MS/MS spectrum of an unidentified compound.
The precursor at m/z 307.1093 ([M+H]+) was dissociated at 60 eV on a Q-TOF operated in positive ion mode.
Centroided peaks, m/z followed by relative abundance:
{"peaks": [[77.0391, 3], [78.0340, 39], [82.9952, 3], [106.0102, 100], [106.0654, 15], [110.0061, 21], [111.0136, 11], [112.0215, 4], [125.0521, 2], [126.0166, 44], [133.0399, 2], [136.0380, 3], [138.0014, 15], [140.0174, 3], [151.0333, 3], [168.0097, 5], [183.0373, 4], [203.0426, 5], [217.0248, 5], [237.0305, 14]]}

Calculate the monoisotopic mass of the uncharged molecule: 306.1014
Q: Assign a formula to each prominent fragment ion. 126.0166 C3H3F3NO+; 106.0102 C3H2F2NO+; 78.0340 C5H4N+
State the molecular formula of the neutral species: C13H17F3N2OS
Groups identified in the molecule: amide; thioether; pyridine; trifluoromethyl
Proposed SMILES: c1(C(=O)N(CC(F)(F)F)C(C)C)ccc(SCC)nc1
